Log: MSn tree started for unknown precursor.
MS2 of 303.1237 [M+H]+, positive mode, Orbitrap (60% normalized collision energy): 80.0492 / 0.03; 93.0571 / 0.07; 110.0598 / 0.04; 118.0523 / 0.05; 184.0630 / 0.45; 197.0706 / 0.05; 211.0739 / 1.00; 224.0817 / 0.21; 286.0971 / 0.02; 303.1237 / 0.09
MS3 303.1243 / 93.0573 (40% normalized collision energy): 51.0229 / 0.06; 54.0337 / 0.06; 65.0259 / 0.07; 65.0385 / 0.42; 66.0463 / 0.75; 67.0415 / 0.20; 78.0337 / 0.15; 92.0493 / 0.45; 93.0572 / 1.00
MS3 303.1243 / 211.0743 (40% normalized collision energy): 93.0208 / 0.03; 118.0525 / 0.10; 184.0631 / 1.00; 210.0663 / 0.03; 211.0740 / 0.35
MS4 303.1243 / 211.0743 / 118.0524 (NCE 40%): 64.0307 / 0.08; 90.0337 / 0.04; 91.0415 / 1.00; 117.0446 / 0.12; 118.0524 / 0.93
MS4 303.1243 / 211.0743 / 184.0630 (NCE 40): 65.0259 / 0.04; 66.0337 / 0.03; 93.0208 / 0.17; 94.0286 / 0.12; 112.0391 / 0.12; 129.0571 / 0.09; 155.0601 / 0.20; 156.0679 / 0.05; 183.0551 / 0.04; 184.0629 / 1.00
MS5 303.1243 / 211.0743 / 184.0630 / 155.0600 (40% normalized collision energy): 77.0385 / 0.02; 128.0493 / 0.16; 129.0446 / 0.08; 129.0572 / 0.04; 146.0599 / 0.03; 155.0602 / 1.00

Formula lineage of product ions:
C18H15N4O+, minus C12H8N3O gives C6H7N+
C18H15N4O+, minus C6H6N gives C12H9N3O+, minus CHN gives C11H8N2O+, minus CHO gives C10H7N2+
Molecular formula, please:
C18H14N4O
Molecular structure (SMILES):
c1ccc(CNc2ccc(-c3nc4ncccc4o3)cc2)nc1
